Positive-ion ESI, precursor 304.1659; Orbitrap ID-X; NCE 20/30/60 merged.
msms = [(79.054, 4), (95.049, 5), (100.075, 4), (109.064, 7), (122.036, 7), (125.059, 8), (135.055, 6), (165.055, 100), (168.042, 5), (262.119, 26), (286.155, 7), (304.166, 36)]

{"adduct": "[M+H]+", "formula": "C16H21N3O3", "smiles": "COc1ccc(OC)c(C(=O)Nc2cc(C)nn2C(C)C)c1"}
